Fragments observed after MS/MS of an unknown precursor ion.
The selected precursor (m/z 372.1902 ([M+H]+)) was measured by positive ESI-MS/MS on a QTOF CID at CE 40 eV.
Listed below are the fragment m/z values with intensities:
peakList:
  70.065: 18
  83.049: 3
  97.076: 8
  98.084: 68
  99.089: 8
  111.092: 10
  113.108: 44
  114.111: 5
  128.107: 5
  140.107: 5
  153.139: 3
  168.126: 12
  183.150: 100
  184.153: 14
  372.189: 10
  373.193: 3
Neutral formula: C18H24F3N3O2
Identity: 2-{4-[(oxolan-3-yl)methyl]piperazin-1-yl}-N-[2-(trifluoromethyl)phenyl]acetamide
Please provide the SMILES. C(F)(F)(F)c1ccccc1NC(=O)CN1CCN(CC2CCOC2)CC1
